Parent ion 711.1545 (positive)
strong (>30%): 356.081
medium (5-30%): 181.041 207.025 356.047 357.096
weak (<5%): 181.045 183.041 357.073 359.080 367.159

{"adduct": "[2M+H]+", "formula": "C16H13N5O3S", "precursor_ion": "C32H27N10O6S2+", "rdbe": "13", "instrument": "Bruker timsTOF Pro 2", "collision_energy": "40 eV", "ccs": "271.7"}
